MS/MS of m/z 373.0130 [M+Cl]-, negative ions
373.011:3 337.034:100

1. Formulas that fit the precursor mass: C10H16FN4O2PS2 (-0.1 ppm), C16H10ClF3N2O (+0.7 ppm), C9H18ClF2N2O3PS (+1.1 ppm), C12H6N10OS (-3.2 ppm), C12H17ClFN2O2PS (+4.5 ppm); 62 CHNOPSFCl formulas within 5 ppm
2. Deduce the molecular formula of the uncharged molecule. C16H10ClF3N2O
3. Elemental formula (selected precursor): C16H10Cl2F3N2O-
4. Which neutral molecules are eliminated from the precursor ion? ClH (hydrogen chloride) to 337.034
5. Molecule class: Quinolines and derivatives / Aminoquinolines and derivatives
6. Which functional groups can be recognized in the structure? aniline nitrogen, benzene ring, pyridine, trifluoromethyl, aryl chloride
7. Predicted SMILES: FC(F)(F)Oc1ccc(Nc2ccc3cccc(Cl)c3n2)cc1
8. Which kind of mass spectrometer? Orbitrap ID-X
9. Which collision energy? 15% (normalized)
